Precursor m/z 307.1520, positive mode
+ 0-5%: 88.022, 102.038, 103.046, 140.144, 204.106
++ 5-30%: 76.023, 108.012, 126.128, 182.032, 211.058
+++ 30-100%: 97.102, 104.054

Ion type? [M+H]+. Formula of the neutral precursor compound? C13H26N2O2S2. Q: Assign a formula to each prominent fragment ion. 211.058 C6H15N2O2S2+, 182.032 C5H12NO2S2+, 126.128 C8H16N+, 108.012 C2H6NO2S+, 104.054 C4H10NS+, 103.046 C4H9NS+, 97.102 C7H13+, 76.023 C2H6NS+. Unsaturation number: 2. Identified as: 2,2-dimethyl-N-[2-(thiomorpholine-4-sulfonyl)ethyl]cyclopentan-1-amine. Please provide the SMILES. S1CCN(S(=O)(=O)CCNC2CCCC2(C)C)CC1. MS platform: Bruker timsTOF Pro 2. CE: 40 eV. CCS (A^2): 174.1.
